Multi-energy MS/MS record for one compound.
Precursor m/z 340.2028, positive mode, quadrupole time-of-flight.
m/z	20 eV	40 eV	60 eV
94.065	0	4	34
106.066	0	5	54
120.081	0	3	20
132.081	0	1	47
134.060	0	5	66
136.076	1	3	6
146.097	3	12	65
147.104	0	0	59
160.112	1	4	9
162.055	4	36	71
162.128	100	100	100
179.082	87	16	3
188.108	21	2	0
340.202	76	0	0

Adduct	[M+H]+
Fragments	188.108 C12H14NO+; 179.082 C9H11N2O2+; 162.128 C11H16N+; 162.055 C9H8NO2+; 147.104 C10H13N+; 146.097 C10H12N+; 134.060 C8H8NO+; 132.081 C9H10N+
Formula	C20H25N3O2
Smiles	CCc1c(C(=O)N2c3ccccc3C(C)(C)C2C)[nH]c(C)c1C(N)=O
Name	4-ethyl-2-methyl-5-(2,3,3-trimethyl-2,3-dihydro-1H-indole-1-carbonyl)-1H-pyrrole-3-carboxamide
